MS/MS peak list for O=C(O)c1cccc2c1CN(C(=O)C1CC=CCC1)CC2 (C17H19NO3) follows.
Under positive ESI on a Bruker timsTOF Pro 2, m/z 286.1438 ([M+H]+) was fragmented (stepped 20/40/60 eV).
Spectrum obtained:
160.077 (999, C10H10NO+), 286.144 (305, C17H20NO3+), 81.070 (137, C6H9+), 115.055 (90, C9H7+), 204.066 (72, C11H10NO3+), 142.065 (67, C10H8N+), 79.055 (64, C6H7+), 268.134 (43, C17H18NO2+), 105.070 (29, C8H9+), 91.055 (26, C7H7+), 103.055 (24, C8H7+)
